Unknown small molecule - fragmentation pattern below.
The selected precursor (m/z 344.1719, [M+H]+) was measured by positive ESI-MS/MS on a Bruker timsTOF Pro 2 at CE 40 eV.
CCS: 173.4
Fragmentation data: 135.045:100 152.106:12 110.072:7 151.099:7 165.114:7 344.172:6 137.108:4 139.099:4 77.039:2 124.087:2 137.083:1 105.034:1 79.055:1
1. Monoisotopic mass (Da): 343.1644
2. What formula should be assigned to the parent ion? C17H22N5O3+
3. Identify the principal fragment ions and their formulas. 151.099 C7H11N4+; 135.045 C8H7O2+; 110.072 C5H8N3+
4. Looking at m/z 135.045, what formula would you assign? C8H7O2+
5. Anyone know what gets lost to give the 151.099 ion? C10H11NO3
6. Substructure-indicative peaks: 135.045 = methylenedioxybenzyl or methoxybenzoyl; 77.039 = phenyl
7. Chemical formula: C17H21N5O3
8. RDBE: 10
9. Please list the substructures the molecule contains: amide; tertiary amine; benzene ring
10. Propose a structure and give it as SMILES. C1c2nnc(CC)n2CCN1CC(=O)NCc1ccc2c(c1)OCO2
11. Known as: N-[(1,3-dioxaindan-5-yl)methyl]-2-{3-ethyl-5H,6H,7H,8H-[1,2,4]triazolo[4,3-a]pyrazin-7-yl}acetamide
